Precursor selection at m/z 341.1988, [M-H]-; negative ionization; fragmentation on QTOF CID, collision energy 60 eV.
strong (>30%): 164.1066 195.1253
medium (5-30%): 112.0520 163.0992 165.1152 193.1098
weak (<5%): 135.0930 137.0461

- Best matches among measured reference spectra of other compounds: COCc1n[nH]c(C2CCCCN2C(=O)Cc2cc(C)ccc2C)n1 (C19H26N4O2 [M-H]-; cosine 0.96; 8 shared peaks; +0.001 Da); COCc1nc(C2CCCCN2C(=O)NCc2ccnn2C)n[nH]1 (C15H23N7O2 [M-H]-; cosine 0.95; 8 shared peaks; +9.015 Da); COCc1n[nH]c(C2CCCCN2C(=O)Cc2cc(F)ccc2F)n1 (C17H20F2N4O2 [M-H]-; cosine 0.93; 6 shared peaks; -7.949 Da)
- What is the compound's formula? C19H26N4O2
- What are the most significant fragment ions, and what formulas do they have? 195.1253 C9H15N4O-, 164.1066 C10H14NO-, 163.0992 C8H11N4-
- Deduced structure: COCc1n[nH]c(C2CCCCN2C(=O)Cc2c(C)cccc2C)n1
- Name: 2-(2,6-dimethylphenyl)-1-{2-[3-(methoxymethyl)-1H-1,2,4-triazol-5-yl]piperidin-1-yl}ethan-1-one
